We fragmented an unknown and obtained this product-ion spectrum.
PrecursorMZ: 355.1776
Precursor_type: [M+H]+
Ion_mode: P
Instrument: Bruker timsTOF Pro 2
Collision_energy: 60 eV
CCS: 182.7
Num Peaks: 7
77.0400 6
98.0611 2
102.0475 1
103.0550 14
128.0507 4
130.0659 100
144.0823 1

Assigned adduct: [M+H]+. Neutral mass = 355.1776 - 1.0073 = 354.1703 Da.
Elemental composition C19H22N4O3 (+3.2 ppm, RDBE 11), picked from 51 formulas within 10 ppm.
Fragment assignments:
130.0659 C9H8N+, loss of C10H15N3O3
128.0507 C9H6N+, loss of C10H17N3O3
77.0400 C6H5+, loss of C13H18N4O3; phenyl
Substructures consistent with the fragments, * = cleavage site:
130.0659 *Cn1ccc2ccccc21
128.0507 *Cn1ccc2ccccc21
Pretty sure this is CC(C)c1nnc(C2COCCN2C(=O)Cn2ccc3ccccc32)o1 - formula checks out as C19H22N4O3.
